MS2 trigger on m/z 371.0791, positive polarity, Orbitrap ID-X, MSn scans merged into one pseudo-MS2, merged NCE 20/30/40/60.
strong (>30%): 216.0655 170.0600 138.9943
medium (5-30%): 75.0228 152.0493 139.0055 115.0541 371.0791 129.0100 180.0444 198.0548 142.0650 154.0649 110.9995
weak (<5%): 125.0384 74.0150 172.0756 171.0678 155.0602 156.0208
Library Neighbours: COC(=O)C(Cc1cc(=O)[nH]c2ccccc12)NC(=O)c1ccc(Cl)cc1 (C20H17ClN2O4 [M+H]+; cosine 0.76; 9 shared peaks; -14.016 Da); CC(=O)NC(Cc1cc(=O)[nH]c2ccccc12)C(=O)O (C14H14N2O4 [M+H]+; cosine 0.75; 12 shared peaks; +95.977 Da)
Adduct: [M+H]+
Formula: C19H15ClN2O4
Fragments: 216.0655 C12H10NO3+, 170.0600 C11H8NO+, 152.0493 C11H6N+, 138.9943 C7H4ClO+, 75.0228 C6H3+
Smiles: O=C(NC(Cc1cc(=O)[nH]c2ccccc12)C(=O)O)c1ccccc1Cl
